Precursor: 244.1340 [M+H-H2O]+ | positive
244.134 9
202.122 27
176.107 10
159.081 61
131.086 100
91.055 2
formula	C15H19NO3
groups	amide, benzene ring
smiles	O=C(NC1(c2ccccc2)CCC1)C1COCCO1
name	N-(1-phenylcyclobutyl)-1,4-dioxane-2-carboxamide
instrument	Bruker timsTOF Pro 2
collision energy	20 eV
ccs	153.5
